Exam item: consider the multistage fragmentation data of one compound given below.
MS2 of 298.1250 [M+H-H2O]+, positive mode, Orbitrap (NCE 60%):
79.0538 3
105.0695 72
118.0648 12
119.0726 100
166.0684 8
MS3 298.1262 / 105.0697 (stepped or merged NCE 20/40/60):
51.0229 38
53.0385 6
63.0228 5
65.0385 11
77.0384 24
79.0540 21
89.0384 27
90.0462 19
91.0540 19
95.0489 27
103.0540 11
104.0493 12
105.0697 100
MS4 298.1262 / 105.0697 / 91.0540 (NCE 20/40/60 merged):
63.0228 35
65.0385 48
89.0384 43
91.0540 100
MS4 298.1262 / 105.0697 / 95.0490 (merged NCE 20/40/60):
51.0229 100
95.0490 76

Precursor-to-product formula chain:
C18H20NOS+, minus C10H11NOS gives C8H9+, minus CH2 gives C7H7+
Assigned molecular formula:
C18H21NO2S
Resolved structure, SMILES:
c1cc(C)cc(CC(=O)NCC(O)c2ccc(SC)cc2)c1
